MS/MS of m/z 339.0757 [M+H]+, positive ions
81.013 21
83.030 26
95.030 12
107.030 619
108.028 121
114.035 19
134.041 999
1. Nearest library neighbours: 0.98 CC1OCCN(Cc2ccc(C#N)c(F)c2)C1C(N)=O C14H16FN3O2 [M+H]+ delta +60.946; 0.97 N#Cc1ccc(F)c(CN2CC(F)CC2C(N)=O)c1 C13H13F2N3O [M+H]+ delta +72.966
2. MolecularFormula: C16H10F4N2O2
3. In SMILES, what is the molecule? N#Cc1ccc(CNC(=O)c2ccccc2OC(F)(F)F)c(F)c1
4. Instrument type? Bruker timsTOF Pro 2
5. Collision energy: 60 eV
6. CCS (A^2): 172.9
